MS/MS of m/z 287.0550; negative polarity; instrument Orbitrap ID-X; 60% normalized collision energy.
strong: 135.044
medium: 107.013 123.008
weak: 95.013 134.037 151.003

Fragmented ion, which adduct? [M-H]-. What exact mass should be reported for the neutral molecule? 288.0634. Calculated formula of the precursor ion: C15H11O6-. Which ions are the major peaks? 151.003 C7H3O4-; 135.044 C8H7O2-; 134.037 C8H6O2-; 123.008 C6H3O3-; 107.013 C6H3O2-. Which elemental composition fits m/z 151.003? C7H3O4-. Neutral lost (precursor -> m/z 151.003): C8H8O2. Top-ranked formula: C15H12O6. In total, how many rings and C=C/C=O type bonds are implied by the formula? 10. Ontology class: Phenylpropanoids and polyketides / Flavonoids. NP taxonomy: Shikimates and Phenylpropanoids; Flavonoids. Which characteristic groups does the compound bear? ketone, phenol, benzene ring. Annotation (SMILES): O=C1CC(c2ccc(O)c(O)c2)Oc2c1ccc(O)c2O. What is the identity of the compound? Isookanin. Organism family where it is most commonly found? Fabaceae.
